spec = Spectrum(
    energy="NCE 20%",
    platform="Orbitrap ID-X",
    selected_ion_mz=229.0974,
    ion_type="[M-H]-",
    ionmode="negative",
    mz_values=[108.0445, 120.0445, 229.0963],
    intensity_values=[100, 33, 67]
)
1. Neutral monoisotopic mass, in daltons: 230.1055
2. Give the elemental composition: C13H14N2O2
3. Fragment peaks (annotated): 120.0445 C7H6NO-, 108.0445 C6H6NO-
4. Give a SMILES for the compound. Nc1ccc(O)c(Cc2cc(N)ccc2O)c1
5. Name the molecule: 2,2'-Methylenebis(4-aminophenol)
